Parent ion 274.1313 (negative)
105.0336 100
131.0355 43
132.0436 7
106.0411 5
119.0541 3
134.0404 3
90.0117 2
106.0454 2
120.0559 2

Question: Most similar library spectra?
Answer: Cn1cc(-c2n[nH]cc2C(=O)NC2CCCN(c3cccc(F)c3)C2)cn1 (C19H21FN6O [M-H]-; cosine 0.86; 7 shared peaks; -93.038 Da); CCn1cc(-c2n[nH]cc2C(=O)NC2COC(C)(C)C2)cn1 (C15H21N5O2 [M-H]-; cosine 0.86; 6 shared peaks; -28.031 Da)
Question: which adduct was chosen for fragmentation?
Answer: [M-H]-
Question: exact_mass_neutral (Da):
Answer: 275.1382
Question: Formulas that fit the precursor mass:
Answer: C13H17N5O2 (+1.3 ppm), C10H18FN5O3 (-2.9 ppm), C8H17F4N5O (+6.0 ppm); 11 CHNOPSFCl formulas within 10 ppm
Question: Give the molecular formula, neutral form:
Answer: C13H17N5O2
Question: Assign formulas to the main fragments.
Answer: 131.0355 C6H3N4-, 106.0411 C5H4N3-
Question: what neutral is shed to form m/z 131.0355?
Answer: C7H13NO2
Question: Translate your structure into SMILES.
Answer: Cn1cc(-c2n[nH]cc2C(=O)NC2CCOCC2)cn1
Question: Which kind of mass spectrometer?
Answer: Bruker timsTOF Pro 2
Question: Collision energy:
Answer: 60 eV
Question: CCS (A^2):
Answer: 172.4
